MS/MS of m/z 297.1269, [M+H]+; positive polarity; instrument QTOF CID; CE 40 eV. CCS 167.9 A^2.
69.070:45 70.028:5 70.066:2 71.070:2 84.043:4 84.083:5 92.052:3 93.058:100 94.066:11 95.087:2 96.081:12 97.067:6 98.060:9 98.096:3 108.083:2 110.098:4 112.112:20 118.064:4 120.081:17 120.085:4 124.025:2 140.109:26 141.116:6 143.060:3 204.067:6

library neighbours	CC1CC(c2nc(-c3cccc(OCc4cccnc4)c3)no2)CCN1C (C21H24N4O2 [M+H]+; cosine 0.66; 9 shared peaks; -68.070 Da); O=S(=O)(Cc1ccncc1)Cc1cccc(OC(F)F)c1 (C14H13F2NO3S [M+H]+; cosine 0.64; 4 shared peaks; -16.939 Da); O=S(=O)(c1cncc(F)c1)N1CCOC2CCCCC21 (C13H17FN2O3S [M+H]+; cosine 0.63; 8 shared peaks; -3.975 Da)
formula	C14H20N2O3S
rdbe	6
groups	amide; aniline nitrogen; sulfonamide; benzene ring
smiles	c1(NS(=O)(=O)CCNC(=O)C(C)C2CC2)ccccc1
